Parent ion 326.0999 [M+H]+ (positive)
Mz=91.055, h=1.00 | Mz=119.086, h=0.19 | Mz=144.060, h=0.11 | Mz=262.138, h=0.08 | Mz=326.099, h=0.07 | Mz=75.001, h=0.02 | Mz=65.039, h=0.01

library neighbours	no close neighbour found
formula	C14H19N3O2S2
fragments	144.060 C5H10N3S+; 119.086 C9H11+; 91.055 C7H7+
diagnostic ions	91.055 = benzyl/tropylium
smiles	CC(C)c1nnc(NS(=O)(=O)CC(C)c2ccccc2)s1
instrument	Bruker timsTOF Pro 2
collision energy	20/40/60 eV combined
ccs	169.7
